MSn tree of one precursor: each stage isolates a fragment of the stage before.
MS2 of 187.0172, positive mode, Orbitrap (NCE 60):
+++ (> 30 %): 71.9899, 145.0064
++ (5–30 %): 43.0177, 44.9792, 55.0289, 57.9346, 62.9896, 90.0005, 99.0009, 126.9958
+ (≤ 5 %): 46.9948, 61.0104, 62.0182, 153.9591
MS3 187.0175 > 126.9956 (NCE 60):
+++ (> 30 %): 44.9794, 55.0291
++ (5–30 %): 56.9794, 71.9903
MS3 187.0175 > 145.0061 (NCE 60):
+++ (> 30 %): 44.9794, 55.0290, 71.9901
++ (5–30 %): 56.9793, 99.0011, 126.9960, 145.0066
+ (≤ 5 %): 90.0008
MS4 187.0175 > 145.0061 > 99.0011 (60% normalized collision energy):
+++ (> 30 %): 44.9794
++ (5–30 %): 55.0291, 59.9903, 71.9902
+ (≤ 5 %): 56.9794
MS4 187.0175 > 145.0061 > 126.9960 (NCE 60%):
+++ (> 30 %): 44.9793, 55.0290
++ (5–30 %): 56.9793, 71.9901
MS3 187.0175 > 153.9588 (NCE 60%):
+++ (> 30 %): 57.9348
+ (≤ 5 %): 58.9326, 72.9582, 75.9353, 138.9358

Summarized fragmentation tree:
C6H7N2O3S+ -(C2H4O2)-> C4H3N2OS+
C6H7N2O3S+ -(C2H2O)-> C4H5N2O2S+ -(CH2O2)-> C3H3N2S+
C6H7N2O3S+ -(C2H2O)-> C4H5N2O2S+ -(H2O)-> C4H3N2OS+
C6H7N2O3S+ -(CH7N)-> C5NO3S+
- Name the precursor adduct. [M+H]+
- Formula: C6H6N2O3S
- Which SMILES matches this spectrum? CC(=O)Nc1nc(C(=O)O)cs1
